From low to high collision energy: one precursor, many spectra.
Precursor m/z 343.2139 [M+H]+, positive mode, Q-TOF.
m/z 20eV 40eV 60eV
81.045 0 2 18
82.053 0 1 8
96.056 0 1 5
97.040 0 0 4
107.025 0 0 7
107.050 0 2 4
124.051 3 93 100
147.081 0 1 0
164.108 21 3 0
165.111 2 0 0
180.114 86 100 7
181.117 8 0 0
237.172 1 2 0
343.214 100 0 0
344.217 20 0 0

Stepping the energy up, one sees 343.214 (C19H27N4O2+) lose its lead to 124.051 (C5H6N3O+).
1. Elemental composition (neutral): C19H26N4O2
2. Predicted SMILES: CCCCn1ncc(NC(=O)N2Cc3ccccc3OCC2C)c1C
